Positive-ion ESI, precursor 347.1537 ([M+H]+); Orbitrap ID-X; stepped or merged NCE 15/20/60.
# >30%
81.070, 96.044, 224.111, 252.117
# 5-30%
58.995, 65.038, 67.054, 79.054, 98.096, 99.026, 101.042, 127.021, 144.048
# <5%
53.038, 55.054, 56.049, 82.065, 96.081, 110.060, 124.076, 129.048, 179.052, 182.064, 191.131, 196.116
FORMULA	C17H22N4O2S
SMILES	CCCc1nnsc1C(=O)NC1CCC(Oc2ccccn2)CC1
